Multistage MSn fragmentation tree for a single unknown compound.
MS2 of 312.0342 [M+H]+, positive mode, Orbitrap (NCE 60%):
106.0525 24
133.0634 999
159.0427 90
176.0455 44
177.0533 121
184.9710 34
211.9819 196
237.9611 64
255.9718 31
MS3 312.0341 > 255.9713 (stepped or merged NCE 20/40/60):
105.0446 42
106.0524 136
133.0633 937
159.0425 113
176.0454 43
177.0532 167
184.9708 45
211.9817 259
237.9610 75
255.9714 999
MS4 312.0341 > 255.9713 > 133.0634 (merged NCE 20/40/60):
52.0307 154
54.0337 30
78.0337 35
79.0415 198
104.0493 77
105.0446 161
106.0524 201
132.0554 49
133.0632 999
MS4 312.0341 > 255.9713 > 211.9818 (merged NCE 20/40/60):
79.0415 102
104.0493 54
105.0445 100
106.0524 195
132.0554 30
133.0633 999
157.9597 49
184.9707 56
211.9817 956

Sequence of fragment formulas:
C12H15BrN3O2+ -(C4H8)-> C8H7BrN3O2+ -(CBrO2)-> C7H7N3+
C12H15BrN3O2+ -(C4H8)-> C8H7BrN3O2+ -(CO2)-> C7H7BrN3+
1. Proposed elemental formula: C12H14BrN3O2
2. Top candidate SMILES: CC(C)(C)OC(=O)Nc1cc2cn[nH]c2cc1Br
